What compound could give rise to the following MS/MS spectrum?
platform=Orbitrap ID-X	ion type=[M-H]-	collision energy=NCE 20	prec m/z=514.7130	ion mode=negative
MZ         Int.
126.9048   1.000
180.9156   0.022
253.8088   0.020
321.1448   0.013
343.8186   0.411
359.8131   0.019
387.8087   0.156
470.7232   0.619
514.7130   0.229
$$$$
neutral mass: 515.7216
precursor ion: C7H2I3O3-
fragments: 470.7232 C6H2I3O-, 387.8087 C7H2I2O3-, 343.8186 C6H2I2O-, 126.9048 I-
neutral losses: CO2 (carbon dioxide) to 470.7232; I (an iodine radical) to 387.8087
diagnostic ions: 126.9048 = iodide
formula: C7H3I3O3
rdbe: 5
class: Benzenoids > Benzene and substituted derivatives > Benzoic acids and derivatives
groups: carboxylic acid, phenol, benzene ring
smiles: O=C(O)c1c(I)cc(I)c(O)c1I
name: 3-Hydroxy-2,4,6-triiodobenzoic acid
